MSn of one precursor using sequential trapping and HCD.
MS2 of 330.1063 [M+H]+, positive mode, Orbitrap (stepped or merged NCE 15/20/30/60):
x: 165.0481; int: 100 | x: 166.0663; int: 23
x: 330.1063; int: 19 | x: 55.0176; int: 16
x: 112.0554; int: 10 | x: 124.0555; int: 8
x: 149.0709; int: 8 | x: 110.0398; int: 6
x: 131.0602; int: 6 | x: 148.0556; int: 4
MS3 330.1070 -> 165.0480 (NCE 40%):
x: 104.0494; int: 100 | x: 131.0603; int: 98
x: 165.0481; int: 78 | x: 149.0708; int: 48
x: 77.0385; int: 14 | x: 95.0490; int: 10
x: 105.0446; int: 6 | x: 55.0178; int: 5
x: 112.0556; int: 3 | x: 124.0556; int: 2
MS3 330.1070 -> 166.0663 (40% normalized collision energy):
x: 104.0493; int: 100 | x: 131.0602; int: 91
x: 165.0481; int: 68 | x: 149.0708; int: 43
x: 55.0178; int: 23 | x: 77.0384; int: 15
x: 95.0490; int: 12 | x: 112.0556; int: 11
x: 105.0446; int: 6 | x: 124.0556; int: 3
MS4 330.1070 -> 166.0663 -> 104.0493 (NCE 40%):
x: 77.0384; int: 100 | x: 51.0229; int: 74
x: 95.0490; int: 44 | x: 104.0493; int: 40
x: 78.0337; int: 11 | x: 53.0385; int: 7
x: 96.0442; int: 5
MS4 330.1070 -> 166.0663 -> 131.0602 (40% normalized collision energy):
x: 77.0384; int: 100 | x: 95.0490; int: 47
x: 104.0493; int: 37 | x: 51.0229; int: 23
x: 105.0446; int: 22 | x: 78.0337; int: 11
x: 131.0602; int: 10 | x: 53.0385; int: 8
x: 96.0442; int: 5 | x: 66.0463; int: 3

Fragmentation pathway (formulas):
C17H17FN3OS+ -(C9H8FNO)-> C8H9N2S+
C17H17FN3OS+ -(C8H8N2S)-> C9H9FNO+ -(C2H3FO)-> C7H6N+
- Elemental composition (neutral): C17H16FN3OS
- Structure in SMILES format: Cc1cc(C)c(C#N)c(SCCC(=O)Nc2ccc(F)cc2)n1
